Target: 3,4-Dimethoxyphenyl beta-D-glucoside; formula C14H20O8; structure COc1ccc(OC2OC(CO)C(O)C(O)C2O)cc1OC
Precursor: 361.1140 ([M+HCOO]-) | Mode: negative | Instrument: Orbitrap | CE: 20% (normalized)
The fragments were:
big peaks, > 30 %: 44.998 [CHO2-] | mid-size peaks, 5–30 %: 161.045 [C6H9O5-] | small peaks, ≤ 5 %: 153.055 [C8H9O3-]
